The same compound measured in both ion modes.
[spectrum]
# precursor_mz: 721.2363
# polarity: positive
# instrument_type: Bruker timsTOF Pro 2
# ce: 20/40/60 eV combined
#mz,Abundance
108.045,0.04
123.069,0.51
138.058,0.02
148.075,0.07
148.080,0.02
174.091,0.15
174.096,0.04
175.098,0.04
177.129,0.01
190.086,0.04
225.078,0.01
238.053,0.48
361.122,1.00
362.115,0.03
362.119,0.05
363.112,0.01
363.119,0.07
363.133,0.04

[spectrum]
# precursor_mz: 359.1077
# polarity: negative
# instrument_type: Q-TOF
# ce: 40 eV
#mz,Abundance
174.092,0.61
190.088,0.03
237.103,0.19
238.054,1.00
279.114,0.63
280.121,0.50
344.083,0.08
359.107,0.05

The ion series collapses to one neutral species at 360.1145 from 721.2363 as [2M+H]+, 360.1150 from 359.1077 as [M-H]-.
Formula: C18H20N2O4S. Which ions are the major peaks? from the [M-H]- precursor, 344.083 C17H16N2O4S-; 238.054 C11H12NO3S-; 174.092 C11H12NO-. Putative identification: 1-acetyl-N-(2-methoxyphenyl)-1,2,3,4-tetrahydroquinoline-6-sulfonamide. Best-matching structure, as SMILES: COc1ccccc1NS(=O)(=O)c1ccc2c(c1)CCCN2C(C)=O.
